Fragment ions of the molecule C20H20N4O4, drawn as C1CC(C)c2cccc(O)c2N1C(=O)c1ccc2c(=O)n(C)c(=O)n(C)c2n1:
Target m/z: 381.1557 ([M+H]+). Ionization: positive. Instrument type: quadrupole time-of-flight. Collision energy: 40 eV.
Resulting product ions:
"质荷比","相对强度 [%]","归属"
"105.045","3",""
"106.030","3","C6H4NO+"
"133.040","33",""
"148.076","6","C9H10NO+"
"163.100","13",""
"190.062","100","C9H8N3O2+"
"208.071","5",""
"218.058","3","C10H8N3O3+"
"306.128","4",""
"321.098","5","C17H13N4O3+"
"335.114","12","C18H15N4O3+"
"363.146","59","C20H19N4O3+"
CCS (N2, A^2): 188.8
